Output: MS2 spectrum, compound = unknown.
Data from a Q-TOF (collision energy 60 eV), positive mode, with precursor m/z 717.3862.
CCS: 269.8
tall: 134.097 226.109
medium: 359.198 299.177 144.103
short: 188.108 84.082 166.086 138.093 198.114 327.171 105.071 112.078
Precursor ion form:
[2M+H]+
Elemental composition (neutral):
C20H26N2O4
Chemical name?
methyl 1-[1-(2,3-dimethylphenyl)-5-oxopyrrolidine-3-carbonyl]piperidine-2-carboxylate
What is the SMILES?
Cc1c(C)cccc1N1CC(C(=O)N2CCCCC2C(=O)OC)CC1=O
